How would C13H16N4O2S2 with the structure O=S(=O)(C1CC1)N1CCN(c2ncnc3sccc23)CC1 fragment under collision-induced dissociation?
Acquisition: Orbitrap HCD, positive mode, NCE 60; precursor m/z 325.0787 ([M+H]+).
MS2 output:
TALL (> 30 %): 152.0276 [C6H6N3S+]; 165.0355 [C7H7N3S+]; 178.0434 [C8H8N3S+]
MEDIUM (5–30 %): 68.0493 [C4H6N+]; 136.0089 [C6H4N2S+]; 164.0277 [C7H6N3S+]; 192.0590 [C9H10N3S+]; 219.0701 [C10H11N4S+]
